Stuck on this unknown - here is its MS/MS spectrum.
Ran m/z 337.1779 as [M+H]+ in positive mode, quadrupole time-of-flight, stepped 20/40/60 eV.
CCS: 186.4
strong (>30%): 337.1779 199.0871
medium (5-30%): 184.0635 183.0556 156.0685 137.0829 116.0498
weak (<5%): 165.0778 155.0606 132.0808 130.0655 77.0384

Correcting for [M+H]+, the parent compound comes out at 337.1779 - 1.0073 = 336.1706 Da.
39 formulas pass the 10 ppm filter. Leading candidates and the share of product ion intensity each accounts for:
C15H21FN6O2 -1.1 ppm, 97%
C10H22ClFN10 +1.4 ppm, 90%
C18H20N6O +2.3 ppm, 100%
C16H25N4O2P -2.6 ppm, 97%
C15H24N6OS -7.8 ppm, 97%
C18H20N6O (+2.3 ppm, RDBE 12) gives the best fit to the product ions.
How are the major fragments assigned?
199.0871 C12H11N2O+, loss of C6H10N4
183.0556 C11H7N2O+, loss of C7H14N4
165.0778 C7H9N4O+, loss of C11H12N2
156.0685 C10H8N2+, loss of C8H13N4O
155.0606 C10H7N2+, loss of C8H14N4O
137.0829 C6H9N4+, loss of C12H12N2O
Each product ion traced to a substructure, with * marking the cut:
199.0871 *C(=O)c1cnn(-c2ccccc2)c1CC
183.0556 *Cc1c(C(*)=O)cnn1-c1ccccc1
165.0778 *C(=O)N1CCn2c(C)nnc2C1
156.0685 *Cc1c(*)cnn1-c1ccccc1
Final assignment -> 5-ethyl-4-{3-methyl-5H,6H,7H,8H-[1,2,4]triazolo[4,3-a]pyrazine-7-carbonyl}-1-phenyl-1H-pyrazole, C18H20N6O, CCc1c(C(=O)N2CCn3c(C)nnc3C2)cnn1-c1ccccc1
